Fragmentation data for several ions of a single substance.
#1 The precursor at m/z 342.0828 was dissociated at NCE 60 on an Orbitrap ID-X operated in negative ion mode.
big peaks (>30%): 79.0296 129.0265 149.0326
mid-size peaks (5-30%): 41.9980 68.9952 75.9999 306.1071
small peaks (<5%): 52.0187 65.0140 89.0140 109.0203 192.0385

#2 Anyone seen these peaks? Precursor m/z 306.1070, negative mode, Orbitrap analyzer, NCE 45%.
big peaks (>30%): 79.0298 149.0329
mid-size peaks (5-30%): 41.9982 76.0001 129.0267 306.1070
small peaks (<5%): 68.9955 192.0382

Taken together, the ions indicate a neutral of 307.1134 from 342.0828 as [M+Cl]-; 307.1143 from 306.1070 as [M-H]-.
FORMULA: C12H16F3N3O3
FRAGMENTS: from the [M+Cl]- precursor, 306.1071 C12H15F3N3O3-, 149.0326 C5H4F3N2-, 129.0265 C5H3F2N2-, 79.0296 C4H3N2-, 68.9952 CF3-
SMILES: Cc1c(C(=O)NC2(CCO)CCOC2)n[nH]c1C(F)(F)F
